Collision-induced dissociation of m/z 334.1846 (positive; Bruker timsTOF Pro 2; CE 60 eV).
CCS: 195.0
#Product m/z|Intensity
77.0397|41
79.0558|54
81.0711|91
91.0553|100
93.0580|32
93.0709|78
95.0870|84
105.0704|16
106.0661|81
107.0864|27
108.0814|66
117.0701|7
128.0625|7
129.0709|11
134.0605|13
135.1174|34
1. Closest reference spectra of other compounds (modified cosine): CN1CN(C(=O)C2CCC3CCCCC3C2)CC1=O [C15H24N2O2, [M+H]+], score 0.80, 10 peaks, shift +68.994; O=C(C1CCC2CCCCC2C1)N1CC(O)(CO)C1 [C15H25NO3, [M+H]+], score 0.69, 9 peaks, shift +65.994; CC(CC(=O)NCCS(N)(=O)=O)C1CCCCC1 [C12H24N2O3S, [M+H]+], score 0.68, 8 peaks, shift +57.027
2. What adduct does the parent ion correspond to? [M+H]+
3. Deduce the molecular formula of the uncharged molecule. C19H27NO2S
4. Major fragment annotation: 108.0814 C7H10N+, 106.0661 C7H8N+, 95.0870 C7H11+, 93.0709 C7H9+, 91.0553 C7H7+, 81.0711 C6H9+, 79.0558 C6H7+, 77.0397 C6H5+
5. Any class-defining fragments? 91.0553 = benzyl/tropylium; 77.0397 = phenyl
6. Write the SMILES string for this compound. C[S+]([O-])Cc1cccc(NC(=O)C2CCC3CCCCC3C2)c1
7. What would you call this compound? N-[3-(methanesulfinylmethyl)phenyl]-decahydronaphthalene-2-carboxamide
